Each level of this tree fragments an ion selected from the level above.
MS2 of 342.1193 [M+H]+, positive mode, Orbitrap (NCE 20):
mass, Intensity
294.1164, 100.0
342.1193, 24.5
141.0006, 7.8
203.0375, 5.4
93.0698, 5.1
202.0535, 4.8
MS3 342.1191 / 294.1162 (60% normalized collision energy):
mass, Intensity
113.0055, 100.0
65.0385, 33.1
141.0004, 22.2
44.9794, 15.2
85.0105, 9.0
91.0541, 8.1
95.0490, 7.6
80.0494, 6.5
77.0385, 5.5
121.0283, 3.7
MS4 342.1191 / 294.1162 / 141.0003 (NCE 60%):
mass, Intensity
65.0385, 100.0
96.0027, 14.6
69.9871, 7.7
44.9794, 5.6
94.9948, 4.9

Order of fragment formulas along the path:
C16H24NO3S2+, minus CH4S gives C15H20NO3S+, minus C9H15NO gives C6H5O2S+
{"formula": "C16H23NO3S2", "smiles": "CCOc1ccccc1S(=O)(=O)N1C2CCC1CC(SC)C2"}
